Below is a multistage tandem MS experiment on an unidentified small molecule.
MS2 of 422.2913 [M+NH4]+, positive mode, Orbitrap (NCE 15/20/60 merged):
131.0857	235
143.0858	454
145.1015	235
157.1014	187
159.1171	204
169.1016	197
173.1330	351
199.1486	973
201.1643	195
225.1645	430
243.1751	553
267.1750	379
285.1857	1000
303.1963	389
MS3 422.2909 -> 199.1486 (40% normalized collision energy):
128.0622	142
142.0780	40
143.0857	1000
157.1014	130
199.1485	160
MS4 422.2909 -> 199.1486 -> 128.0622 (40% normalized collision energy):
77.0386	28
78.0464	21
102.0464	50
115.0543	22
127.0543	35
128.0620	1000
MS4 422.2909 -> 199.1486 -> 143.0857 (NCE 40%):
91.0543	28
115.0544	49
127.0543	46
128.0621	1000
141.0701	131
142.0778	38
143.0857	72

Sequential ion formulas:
C24H40NO5+ -(C9H21NO5)-> C15H19+ -(C5H11)-> C10H8+
C24H40NO5+ -(C9H21NO5)-> C15H19+ -(C4H8)-> C11H11+
{"formula": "C24H36O5", "class": "Lactones / Delta valerolactones", "smiles": "CCC(C)C(=O)OC1CC(C)C=C2C=CC(C)C(CCC3CC(O)CC(=O)O3)C21", "name": "lovastatin", "reported_from": "Aspergillus terreus, Monascus ruber, among others"}
